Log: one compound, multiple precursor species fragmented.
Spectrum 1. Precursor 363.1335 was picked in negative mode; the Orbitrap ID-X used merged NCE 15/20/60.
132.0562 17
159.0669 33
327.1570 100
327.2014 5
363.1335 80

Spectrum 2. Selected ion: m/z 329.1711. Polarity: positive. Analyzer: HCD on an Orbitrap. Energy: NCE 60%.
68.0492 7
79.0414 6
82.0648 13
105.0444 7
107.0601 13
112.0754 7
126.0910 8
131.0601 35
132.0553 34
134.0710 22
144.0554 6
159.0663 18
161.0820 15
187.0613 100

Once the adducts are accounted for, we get 328.1641 from 363.1335 as [M+Cl]-, 328.1638 from 329.1711 as [M+H]+.
formula: C16H20N6O2
fragments: from the [M+H]+ precursor, 187.0613 C9H7N4O+, 161.0820 C8H9N4+, 159.0663 C8H7N4+, 107.0601 C6H7N2+, 82.0648 C5H8N+
name: 3-[2-(1-methyl-5-oxopyrrolidin-3-yl)ethyl]-1-[1-(pyridin-4-yl)-1H-pyrazol-4-yl]urea
smiles: CN1CC(CCNC(=O)Nc2cnn(-c3ccncc3)c2)CC1=O
